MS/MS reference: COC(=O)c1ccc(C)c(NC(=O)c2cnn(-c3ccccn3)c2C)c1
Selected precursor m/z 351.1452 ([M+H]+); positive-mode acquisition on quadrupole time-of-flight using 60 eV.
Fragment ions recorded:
S, > 30 %: 186.0671 [C10H8N3O+] 78.0345 [C5H4N+] 145.0407 | M, 5–30 %: 131.0611 | W, ≤ 5 %: 158.0724 [C9H8N3+] 117.0579 [C8H7N+] 105.0453 119.0612 104.0504 [C7H6N+] 130.0656 117.0453
